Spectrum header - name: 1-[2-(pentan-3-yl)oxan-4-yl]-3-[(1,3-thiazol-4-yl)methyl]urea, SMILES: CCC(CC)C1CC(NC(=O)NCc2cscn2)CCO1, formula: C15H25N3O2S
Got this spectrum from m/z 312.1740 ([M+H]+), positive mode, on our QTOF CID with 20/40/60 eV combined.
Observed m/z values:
70.996=86|98.007=999 C4H4NS+|115.033=868 C4H7N2S+|141.012=29 C5H5N2OS+
CCS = 182.0
